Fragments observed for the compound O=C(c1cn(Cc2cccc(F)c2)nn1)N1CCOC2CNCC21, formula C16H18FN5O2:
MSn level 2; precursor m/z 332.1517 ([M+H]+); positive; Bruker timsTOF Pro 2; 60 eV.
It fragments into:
strong (>30%): 109.046 [C7H6F+]
medium (5-30%): 83.029 107.061
weak (<5%): 89.039 101.039 121.045
